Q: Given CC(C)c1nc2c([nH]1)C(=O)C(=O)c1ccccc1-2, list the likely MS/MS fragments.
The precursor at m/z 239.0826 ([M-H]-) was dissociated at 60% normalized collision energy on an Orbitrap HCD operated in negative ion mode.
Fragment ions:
30-100%: [223.0509 [C13H7N2O2-]]
5-30%: [195.0561 [C12H7N2O-]]
0-5%: [210.0432 [C12H6N2O2-] 224.0587 [C13H8N2O2-]]
